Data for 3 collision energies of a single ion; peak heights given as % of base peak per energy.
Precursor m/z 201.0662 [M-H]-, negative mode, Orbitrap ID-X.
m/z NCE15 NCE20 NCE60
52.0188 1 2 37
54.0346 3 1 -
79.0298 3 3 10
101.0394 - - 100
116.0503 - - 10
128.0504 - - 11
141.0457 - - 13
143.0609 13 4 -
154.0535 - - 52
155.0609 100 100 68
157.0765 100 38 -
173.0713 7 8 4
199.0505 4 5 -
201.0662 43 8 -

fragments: 157.0765 C10H9N2-; 155.0609 C10H7N2-; 143.0609 C9H7N2-; 141.0457 C9H5N2-; 128.0504 C9H6N-; 52.0188 C3H2N-
formula: C11H10N2O2
smiles: O=C(O)Cn1ccc(-c2ccccc2)n1
